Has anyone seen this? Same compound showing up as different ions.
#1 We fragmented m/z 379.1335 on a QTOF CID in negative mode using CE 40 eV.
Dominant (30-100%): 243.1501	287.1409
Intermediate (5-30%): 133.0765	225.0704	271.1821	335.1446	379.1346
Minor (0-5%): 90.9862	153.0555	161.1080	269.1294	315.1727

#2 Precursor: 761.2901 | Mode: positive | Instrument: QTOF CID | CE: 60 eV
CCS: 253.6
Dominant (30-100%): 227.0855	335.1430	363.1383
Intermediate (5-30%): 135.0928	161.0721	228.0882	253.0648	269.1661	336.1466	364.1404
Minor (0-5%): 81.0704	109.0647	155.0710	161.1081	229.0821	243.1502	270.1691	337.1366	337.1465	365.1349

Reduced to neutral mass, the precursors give 380.1408 from 379.1335 as [M-H]-, 380.1414 from 761.2901 as [2M+H]+.
1. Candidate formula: C18H24N2O5S
2. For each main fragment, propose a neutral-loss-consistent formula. from the [2M+H]+ precursor, 269.1661 C17H21N2O+; 243.1502 C15H19N2O+; 161.1081 C10H13N2+; 161.0721 C9H9N2O+; 135.0928 C8H11N2+
3. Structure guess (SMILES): Cc1ccc(NC(=O)C2CCCC(C(=O)O)C2)cc1N1CCCS1(=O)=O
4. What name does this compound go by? 3-{[3-(1,1-dioxo-1lambda6,2-thiazolidin-2-yl)-4-methylphenyl]carbamoyl}cyclohexane-1-carboxylic acid
